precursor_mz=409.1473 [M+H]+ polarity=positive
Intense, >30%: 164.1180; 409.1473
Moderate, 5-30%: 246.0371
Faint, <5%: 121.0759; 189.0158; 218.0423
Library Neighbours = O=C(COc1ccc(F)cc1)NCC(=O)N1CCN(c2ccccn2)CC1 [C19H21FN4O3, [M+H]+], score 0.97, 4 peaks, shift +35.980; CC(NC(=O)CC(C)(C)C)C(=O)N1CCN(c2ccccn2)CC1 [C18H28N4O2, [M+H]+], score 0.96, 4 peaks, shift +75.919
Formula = C19H19F3N4O3
Precursor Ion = C19H20F3N4O3+
Fragments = 246.0371 C10H7F3NO3+, 189.0158 C8H4F3O2+, 164.1180 C9H14N3+, 121.0759 C7H9N2+
Groups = amide; benzene ring; pyridine; piperazine; trifluoromethyl
Smiles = N1(c2ccccn2)CCN(C(=O)CNC(=O)c2ccc(OC(F)(F)F)cc2)CC1
Name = N-{2-OXO-2-[4-(PYRIDIN-2-YL)PIPERAZIN-1-YL]ETHYL}-4-(TRIFLUOROMETHOXY)BENZAMIDE
Instrument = Orbitrap ID-X
Collision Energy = NCE 20
